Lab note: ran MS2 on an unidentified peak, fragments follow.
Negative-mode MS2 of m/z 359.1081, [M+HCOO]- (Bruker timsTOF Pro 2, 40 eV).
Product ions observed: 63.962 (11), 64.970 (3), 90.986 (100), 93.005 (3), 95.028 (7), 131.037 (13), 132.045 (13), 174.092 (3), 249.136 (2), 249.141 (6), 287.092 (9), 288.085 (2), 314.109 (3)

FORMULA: C14H19FN2O3S
GROUPS: amide; sulfone; tertiary amine; benzene ring; aryl fluoride
SMILES: C(=O)(CN1CCCS(=O)(=O)CC1)NCc1ccccc1F
